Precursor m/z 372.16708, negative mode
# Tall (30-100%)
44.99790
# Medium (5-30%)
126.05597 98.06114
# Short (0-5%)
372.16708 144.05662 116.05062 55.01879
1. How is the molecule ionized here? [M+HCOO]-
2. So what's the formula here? C17H21N5O2
3. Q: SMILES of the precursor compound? CCNC(=O)CCC(=O)N1CC(n2cc(-c3ccccc3)nn2)C1
4. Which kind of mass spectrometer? Orbitrap ID-X, MSn scans merged into one pseudo-MS2
5. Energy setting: stepped or merged NCE 15/20/40/60
